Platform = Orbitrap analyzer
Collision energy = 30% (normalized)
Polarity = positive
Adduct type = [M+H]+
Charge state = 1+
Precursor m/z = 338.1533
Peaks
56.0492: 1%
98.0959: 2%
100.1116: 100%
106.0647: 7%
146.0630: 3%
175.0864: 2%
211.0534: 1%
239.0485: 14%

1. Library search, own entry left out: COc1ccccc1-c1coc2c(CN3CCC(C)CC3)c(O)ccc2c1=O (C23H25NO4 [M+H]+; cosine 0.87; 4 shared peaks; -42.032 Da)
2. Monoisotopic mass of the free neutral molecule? 337.1460
3. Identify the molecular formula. C16H23N3O3S
4. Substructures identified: lactam, sulfonamide, benzene ring, piperidine
5. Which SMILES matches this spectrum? CC1CCN(S(=O)(=O)NC2CCN(c3ccccc3)C2=O)CC1
6. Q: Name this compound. 4-methyl-N-(2-oxo-1-phenylpyrrolidin-3-yl)piperidine-1-sulfonamide
